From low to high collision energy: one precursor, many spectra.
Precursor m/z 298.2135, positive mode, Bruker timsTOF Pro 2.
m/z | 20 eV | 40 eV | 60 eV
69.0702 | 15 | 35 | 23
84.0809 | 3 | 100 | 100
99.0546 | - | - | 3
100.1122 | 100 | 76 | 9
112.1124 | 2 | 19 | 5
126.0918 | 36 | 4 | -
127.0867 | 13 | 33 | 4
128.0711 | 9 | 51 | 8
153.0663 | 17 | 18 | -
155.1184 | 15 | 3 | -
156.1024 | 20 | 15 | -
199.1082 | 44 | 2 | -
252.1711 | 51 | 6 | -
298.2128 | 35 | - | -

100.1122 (C6H14N+) dominates at low energy and 84.0809 (C5H10N+) at high energy.
Adduct	[M+H]+
Fragments	252.1711 C13H22N3O2+; 199.1082 C9H15N2O3+; 156.1024 C8H14NO2+; 155.1184 C8H15N2O+; 153.0663 C7H9N2O2+; 128.0711 C6H10NO2+; 127.0867 C6H11N2O+; 126.0918 C7H12NO+
Formula	C15H27N3O3
Smiles	CCOC(=O)N1CCC(NC(=O)N(C)CC2CCC2)CC1
Name	ethyl 4-{[(cyclobutylmethyl)(methyl)carbamoyl]amino}piperidine-1-carboxylate
